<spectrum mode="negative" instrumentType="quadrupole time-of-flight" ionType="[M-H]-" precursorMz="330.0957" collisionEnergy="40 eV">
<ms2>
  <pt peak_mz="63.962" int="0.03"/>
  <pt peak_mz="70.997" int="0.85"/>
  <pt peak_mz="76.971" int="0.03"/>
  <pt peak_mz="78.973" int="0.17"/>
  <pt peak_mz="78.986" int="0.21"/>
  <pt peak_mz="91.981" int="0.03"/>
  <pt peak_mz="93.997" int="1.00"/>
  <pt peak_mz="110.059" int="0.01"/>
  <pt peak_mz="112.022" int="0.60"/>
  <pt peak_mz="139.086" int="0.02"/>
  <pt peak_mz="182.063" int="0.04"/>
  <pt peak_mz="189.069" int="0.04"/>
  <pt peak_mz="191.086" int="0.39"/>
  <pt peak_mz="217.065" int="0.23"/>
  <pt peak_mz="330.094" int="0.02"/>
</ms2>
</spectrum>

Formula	C13H21N3O3S2
Fragments	217.065 C8H13N2O3S-; 191.086 C7H15N2O2S-; 112.022 C5H6NS-; 93.997 CH4NO2S-; 78.986 CH3O2S-
Rdbe	5
Smiles	Cc1nc(C)c(C(=O)N2CCCCC2CNS(C)(=O)=O)s1
